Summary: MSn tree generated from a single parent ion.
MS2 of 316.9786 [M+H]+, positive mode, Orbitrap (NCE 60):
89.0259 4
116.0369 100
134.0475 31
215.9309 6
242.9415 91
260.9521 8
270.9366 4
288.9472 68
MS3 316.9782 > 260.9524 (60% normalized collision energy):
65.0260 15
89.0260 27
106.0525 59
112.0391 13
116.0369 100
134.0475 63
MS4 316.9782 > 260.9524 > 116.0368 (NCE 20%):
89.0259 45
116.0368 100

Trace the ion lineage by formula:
C10H10IN2O2+ -(C3H4O)-> C7H6IN2O+ -(H2IO)-> C7H4N2+
Molecular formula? C10H9IN2O2. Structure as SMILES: n1cc(I)n2cccc(C(=O)OCC)c12.
